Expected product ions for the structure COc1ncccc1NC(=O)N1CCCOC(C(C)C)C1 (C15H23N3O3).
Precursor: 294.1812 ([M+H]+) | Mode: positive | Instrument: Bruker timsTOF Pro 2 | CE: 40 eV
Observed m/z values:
mass: [92.0371, 95.0609, 119.0242, 123.0559, 136.0272, 144.1388, 151.0507]
h: [0.026, 0.030, 0.040, 0.093, 0.422, 0.021, 1.000]
